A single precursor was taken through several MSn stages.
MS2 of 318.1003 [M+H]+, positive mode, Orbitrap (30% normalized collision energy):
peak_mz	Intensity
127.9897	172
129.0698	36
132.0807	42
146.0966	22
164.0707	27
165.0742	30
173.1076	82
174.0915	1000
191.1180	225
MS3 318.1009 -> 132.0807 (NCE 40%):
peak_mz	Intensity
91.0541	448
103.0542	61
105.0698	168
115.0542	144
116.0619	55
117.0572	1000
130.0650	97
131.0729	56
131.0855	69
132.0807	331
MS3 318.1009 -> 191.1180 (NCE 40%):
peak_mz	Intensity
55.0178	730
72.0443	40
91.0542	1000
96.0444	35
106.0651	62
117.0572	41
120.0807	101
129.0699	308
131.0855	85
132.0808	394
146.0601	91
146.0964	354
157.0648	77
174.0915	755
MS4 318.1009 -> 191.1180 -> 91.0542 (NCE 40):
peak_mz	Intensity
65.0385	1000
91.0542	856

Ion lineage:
C16H17ClN3O2+ -(C7H7ClN2O2)-> C9H10N+
C16H17ClN3O2+ -(C5H2ClNO)-> C11H15N2O+ -(C4H8N2O)-> C7H7+
Question: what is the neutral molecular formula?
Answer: C16H16ClN3O2
Question: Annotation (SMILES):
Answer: O=C1CCC(NC(=O)c2cc(Cl)c[nH]2)C(c2ccccc2)N1
